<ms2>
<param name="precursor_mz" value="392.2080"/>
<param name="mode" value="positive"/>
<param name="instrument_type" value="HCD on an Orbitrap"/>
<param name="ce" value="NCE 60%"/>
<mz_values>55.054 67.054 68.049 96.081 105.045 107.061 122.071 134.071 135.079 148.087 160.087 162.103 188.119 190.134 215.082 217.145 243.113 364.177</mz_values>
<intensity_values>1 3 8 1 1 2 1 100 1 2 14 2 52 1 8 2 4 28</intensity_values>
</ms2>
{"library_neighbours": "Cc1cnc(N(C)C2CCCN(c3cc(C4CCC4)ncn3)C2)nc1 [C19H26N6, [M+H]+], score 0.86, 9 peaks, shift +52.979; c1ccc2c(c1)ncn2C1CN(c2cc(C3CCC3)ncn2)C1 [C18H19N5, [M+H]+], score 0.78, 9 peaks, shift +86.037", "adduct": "[M+H]+", "candidate_formulas": "C22H25N5O2 (-0.3 ppm), C13H27FN9O2P (-0.5 ppm), C19H29ClF3N3 (+1.3 ppm), C12H31F2N7OS2 (+2.0 ppm); 32 CHNOPSFCl formulas within 5 ppm", "formula": "C22H25N5O2", "fragments": "364.177 C20H22N5O2+; 215.082 C12H11N2O2+; 188.119 C11H14N3+; 160.087 C9H10N3+; 134.071 C7H8N3+", "smiles": "O=C1CN(C2CCN(c3cc(C4CCC4)ncn3)CC2)C(=O)N1c1ccccc1"}
